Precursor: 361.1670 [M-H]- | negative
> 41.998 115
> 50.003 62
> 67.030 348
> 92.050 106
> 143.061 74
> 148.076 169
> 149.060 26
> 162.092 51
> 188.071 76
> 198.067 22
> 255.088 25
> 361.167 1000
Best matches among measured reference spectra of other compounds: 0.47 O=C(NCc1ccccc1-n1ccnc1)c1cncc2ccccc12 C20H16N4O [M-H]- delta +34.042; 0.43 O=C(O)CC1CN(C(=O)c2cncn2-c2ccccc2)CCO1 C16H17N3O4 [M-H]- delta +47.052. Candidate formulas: C21H22N4O2 (0.0 ppm), C13H24ClFN8O (-0.8 ppm), C13H26N6O4S (+1.8 ppm), C10H24F2N6O6 (+4.8 ppm); 33 CHNOPSFCl formulas within 5 ppm. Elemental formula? C21H22N4O2. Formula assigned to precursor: C21H21N4O2-. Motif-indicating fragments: 41.998 = cyanate. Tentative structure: Cc1cc(C)cc(C(=O)NCC(=O)NCc2ccccc2-n2ccnc2)c1. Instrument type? Orbitrap ID-X. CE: merged NCE 20/30/60.
